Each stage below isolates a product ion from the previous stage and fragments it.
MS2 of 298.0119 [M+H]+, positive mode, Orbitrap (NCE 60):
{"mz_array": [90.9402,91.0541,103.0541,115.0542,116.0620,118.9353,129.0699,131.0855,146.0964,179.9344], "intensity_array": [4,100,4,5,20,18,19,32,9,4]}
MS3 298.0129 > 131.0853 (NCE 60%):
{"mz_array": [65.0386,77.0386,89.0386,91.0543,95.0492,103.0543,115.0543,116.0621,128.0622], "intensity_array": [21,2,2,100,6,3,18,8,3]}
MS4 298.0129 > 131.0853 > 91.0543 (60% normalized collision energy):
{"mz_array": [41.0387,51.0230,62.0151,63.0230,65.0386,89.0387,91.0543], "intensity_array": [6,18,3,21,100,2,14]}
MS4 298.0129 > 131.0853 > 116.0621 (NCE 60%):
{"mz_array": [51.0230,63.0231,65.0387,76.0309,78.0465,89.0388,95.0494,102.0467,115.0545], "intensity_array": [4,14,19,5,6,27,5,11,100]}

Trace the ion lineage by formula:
C13H13ClNOS2+ -(C3H2ClNOS2)-> C10H11+ -(C3H4)-> C7H7+
C13H13ClNOS2+ -(C3H2ClNOS2)-> C10H11+ -(CH3)-> C9H8+
FORMULA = C13H12ClNOS2
SMILES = CC1c2ccccc2CCN1c1ssc(=O)c1Cl
